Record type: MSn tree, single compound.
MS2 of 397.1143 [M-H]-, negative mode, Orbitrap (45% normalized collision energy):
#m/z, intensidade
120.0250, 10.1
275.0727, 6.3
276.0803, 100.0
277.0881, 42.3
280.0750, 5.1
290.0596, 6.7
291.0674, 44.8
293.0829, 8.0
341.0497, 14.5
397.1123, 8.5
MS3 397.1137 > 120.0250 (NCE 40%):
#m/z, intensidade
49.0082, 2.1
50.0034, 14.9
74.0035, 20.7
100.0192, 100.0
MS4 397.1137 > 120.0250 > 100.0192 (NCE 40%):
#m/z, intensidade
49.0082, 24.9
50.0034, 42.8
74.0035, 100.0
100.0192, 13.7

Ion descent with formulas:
C20H18FN4O2S- -(C13H15N3O2S)-> C7H3FN- -(FH)-> C7H2N-
Best-fit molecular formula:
C20H19FN4O2S
Structure, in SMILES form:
CC(C)(C)S(=O)(=O)c1ccc2nccc(Nc3n[nH]c4ccc(F)cc34)c2c1
